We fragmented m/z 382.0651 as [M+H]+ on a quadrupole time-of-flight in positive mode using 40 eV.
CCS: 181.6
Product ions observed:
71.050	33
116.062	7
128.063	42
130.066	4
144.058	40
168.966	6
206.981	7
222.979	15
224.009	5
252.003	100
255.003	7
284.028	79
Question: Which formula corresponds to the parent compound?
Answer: C17H20BrNO4
Question: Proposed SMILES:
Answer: C1COC(C(=O)N2CC(C(=O)OC)C(c3ccc(Br)cc3)C2)C1
